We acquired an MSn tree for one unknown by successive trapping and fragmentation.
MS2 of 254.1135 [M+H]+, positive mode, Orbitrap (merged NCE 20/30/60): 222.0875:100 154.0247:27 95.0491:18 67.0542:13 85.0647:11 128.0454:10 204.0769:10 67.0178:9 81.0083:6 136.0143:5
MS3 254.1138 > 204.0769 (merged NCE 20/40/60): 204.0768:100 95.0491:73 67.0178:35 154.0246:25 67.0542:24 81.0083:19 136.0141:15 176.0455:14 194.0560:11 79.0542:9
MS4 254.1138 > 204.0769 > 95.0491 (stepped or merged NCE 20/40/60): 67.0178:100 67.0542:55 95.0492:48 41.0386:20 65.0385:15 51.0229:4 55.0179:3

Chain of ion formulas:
C11H16N3O4+ -(CH6O2)-> C10H10N3O2+ -(C4H3N3O)-> C6H7O+
Best-fit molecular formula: C11H15N3O4
Assigned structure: COC1(CC(=O)Nc2cc(C(=O)O)[nH]n2)CCC1
Can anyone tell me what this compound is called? 5-[2-(1-methoxycyclobutyl)acetamido]-1H-pyrazole-3-carboxylic acid
